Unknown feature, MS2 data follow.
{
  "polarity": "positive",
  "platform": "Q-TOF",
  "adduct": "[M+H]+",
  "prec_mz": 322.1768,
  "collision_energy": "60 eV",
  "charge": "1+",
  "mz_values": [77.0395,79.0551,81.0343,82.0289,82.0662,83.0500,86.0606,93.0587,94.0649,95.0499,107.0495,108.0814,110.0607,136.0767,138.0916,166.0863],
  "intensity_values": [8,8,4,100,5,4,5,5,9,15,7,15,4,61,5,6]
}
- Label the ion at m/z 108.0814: C7H10N+
- Molecular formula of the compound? C16H23N3O4
- How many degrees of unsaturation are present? 7
- Annotated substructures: amide; lactam
- Give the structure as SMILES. Cc1cc(C2(C(=O)N3CCCNC(=O)C3C)CCOCC2)on1
- What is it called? 3-methyl-4-[4-(3-methyl-1,2-oxazol-5-yl)oxane-4-carbonyl]-1,4-diazepan-2-one
